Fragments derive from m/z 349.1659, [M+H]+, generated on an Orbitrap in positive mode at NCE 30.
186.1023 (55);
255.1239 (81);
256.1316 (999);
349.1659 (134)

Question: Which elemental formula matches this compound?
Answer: C20H20N4O2
Question: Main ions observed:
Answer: 255.1239 C14H15N4O+
Question: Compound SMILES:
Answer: CCCn1cnc2ccc(-c3noc(C(C)Oc4ccccc4)n3)cc21
Question: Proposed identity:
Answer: 6-[5-(1-PHENOXYETHYL)-1,2,4-OXADIAZOL-3-YL]-1-PROPYL-1H-1,3-BENZODIAZOLE
